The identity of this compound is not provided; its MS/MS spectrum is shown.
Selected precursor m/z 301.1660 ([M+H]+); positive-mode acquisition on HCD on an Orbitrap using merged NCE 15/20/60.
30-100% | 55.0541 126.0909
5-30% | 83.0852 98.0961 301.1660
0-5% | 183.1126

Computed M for [M+H]+: 301.1660 - 1.0073 = 300.1587
Neutral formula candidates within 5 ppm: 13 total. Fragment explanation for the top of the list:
C16H20N4O2 +0.3 ppm, 100%
C9H20N10S -2.0 ppm, 43%
C11H21ClN8 +3.2 ppm, 43%
C13H21FN4O3 -3.5 ppm, 100%
C11H20F4N4O +4.7 ppm, 98%
Tie-break: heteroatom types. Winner C16H20N4O2 (+0.3 ppm, RDBE 9); runner-up C13H21FN4O3 needs more element kinds.
Explaining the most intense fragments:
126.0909 C7H12NO+, loss of C9H9N3O
98.0961 C6H12N+, loss of C10H9N3O2
83.0852 C6H11+, loss of C10H10N4O2
55.0541 C4H7+, loss of C12H14N4O2
Candidate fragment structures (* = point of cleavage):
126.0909 *C(=O)N1CCCCCC1
98.0961 *N1CCCCCC1
83.0852 *CCCCCC*
Structure: O=C(NCc1nc(-c2ccccc2)no1)N1CCCCCC1 (C16H20N4O2).
